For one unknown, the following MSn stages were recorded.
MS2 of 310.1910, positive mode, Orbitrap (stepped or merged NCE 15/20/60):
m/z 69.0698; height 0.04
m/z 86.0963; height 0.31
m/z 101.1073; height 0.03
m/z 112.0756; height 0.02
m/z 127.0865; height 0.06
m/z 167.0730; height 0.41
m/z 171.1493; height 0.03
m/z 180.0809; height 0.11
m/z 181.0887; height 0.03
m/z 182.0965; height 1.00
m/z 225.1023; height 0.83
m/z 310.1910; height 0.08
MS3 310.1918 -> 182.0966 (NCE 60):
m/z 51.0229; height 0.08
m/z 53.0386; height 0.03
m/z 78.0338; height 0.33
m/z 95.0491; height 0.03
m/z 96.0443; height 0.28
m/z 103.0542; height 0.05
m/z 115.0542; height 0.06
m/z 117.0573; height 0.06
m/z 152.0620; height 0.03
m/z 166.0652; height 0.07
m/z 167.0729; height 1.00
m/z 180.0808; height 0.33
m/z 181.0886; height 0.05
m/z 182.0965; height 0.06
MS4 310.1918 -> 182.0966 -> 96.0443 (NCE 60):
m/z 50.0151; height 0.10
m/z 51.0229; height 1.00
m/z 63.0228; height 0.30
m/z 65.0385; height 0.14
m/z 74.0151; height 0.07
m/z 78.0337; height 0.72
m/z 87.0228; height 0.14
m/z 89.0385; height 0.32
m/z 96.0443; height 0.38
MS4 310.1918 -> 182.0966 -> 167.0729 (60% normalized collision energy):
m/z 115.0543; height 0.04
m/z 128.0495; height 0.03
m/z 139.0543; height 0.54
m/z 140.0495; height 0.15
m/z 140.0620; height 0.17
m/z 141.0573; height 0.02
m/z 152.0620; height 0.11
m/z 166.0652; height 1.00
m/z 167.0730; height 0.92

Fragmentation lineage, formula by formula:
C19H24N3O+ -(C6H12N2O)-> C13H12N+ -(CH3)-> C12H9N+
Adduct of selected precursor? [M+H]+. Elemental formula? C19H23N3O. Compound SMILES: O=C(NC(Cc1ccccn1)c1ccccc1)N1CCCCC1.
